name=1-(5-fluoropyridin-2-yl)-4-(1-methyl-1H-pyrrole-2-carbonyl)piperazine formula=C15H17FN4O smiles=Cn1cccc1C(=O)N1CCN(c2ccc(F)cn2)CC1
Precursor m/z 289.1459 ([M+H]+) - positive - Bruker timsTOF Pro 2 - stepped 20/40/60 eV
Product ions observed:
large [above 30% of base peak]: 108.0454 [C6H6NO+]
medium [5-30%]: 208.0895 [C10H11FN3O+],80.0507
small [below 5%]: 289.1467 [C15H18FN4O+]
Collision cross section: 161.1
